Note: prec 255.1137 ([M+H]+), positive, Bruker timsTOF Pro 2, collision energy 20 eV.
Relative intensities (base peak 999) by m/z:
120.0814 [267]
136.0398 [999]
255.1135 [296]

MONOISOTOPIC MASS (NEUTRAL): 254.1055. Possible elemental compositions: C10H17F3N2S (-0.1 ppm), C15H14N2O2 (+3.5 ppm), C7H18N4O4S (+6.1 ppm), C7H19ClN6S (-6.4 ppm); 19 CHNOPSFCl formulas within 10 ppm. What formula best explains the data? C15H14N2O2. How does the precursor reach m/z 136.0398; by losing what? C8H9N. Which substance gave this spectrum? 5-(2,3-dihydro-1H-indole-1-carbonyl)-2-methyl-1,4-dihydropyridin-4-one. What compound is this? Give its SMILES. C1CN(C(=O)c2c[nH]c(C)cc2=O)c2ccccc21.
